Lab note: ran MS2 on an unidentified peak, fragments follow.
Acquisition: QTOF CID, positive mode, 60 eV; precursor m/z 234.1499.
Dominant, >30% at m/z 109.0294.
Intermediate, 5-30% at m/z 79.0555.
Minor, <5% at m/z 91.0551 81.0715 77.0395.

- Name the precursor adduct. [M+H-H2O]+
- What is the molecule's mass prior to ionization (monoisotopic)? 251.1521
- Give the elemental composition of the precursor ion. C14H20NO2+
- What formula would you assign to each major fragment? 109.0294 C6H5O2+, 81.0715 C6H9+, 79.0555 C6H7+
- What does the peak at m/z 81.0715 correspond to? C6H9+
- Which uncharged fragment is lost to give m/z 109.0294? C8H15N
- Formula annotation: C14H21NO3
- What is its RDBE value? 5
- Structural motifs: amide, alcohol, furan
- Structure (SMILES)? Cc1ccc(C(=O)NCC2(O)CCCCCC2)o1
